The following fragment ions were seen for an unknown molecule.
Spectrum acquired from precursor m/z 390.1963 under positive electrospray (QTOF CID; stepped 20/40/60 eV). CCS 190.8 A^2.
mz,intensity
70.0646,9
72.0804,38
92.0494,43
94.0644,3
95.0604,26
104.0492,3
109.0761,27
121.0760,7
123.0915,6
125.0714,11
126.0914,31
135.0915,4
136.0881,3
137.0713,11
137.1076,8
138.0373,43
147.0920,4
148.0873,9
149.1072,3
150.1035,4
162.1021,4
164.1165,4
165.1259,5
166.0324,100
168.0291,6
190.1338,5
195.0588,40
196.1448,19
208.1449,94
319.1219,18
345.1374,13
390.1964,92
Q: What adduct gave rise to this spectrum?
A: [M+H]+
Q: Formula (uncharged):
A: C19H27N5O2S
Q: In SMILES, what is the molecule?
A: CCN1CCOC(CNC(=O)c2ncccc2CSC)C1c1cnn(C)c1
